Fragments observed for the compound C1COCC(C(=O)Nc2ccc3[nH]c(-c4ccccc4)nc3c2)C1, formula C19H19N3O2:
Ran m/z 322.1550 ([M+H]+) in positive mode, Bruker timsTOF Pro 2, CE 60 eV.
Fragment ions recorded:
80.050|23 "C5H6N+"
104.050|7
105.046|12
106.029|12
107.061|20
133.040|24
181.077|14
182.085|43
193.077|16 "C13H9N2+"
194.084|18 "C13H10N2+"
208.088|50 "C13H10N3+"
209.096|100
210.103|77 "C13H12N3+"
222.104|9 "C14H12N3+"
236.083|73 "C14H10N3O+"
